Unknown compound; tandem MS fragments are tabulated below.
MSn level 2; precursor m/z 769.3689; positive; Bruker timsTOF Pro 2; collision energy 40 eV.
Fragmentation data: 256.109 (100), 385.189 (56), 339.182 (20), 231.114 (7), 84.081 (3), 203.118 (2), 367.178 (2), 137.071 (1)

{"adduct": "[2M+H]+", "neutral_mass": "384.1798", "formula": "C20H24N4O4", "rdbe": "11", "groups": "carboxylic acid; amide; benzene ring; piperidine; pyrazole", "smiles": "CC(C)n1ccc(C(=O)Nc2cccc(C(=O)N3CCCCC3C(=O)O)c2)n1"}
